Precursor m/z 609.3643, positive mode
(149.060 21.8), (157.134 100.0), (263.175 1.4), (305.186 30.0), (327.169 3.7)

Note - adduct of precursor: [2M+H]+. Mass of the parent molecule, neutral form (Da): 304.1787. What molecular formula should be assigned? C17H24N2O3. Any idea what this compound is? N-[(1-acetylpyrrolidin-3-yl)methyl]-4-ethyl-2-hydroxy-N-methylbenzamide. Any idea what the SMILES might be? CCc1ccc(C(=O)N(C)CC2CCN(C(C)=O)C2)c(O)c1. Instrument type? Bruker timsTOF Pro 2. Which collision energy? 40 eV. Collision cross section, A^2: 238.1.
